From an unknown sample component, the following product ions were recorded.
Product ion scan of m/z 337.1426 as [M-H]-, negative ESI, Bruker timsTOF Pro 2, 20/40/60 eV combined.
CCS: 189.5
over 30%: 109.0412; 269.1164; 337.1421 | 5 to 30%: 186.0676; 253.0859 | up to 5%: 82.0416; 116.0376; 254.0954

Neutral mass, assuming [M-H]-: 337.1426 + 1.0073 = 338.1499 Da.
Accurate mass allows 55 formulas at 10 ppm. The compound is C17H18N6O2 (+2.2 ppm, 12 rings plus double bonds).
Identify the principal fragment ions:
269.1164 C13H13N6O-, loss of C4H4O
254.0954 C14H12N3O2-, loss of C3H5N3
253.0859 C12H9N6O-, loss of C5H8O
186.0676 C10H8N3O-, loss of C7H9N3O
109.0412 C5H5N2O-, loss of C12H12N4O
Fragment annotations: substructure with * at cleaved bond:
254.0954 *C(C)NC(=O)c1cccc(-c2noc(C3CC3)n2)c1
109.0412 *c1noc(C2CC2)n1
Output: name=3-(5-cyclopropyl-1,2,4-oxadiazol-3-yl)-N-[1-(1-methyl-1H-1,2,4-triazol-5-yl)ethyl]benzamide; formula=C17H18N6O2; smiles=CC(NC(=O)c1cccc(-c2noc(C3CC3)n2)c1)c1ncnn1C
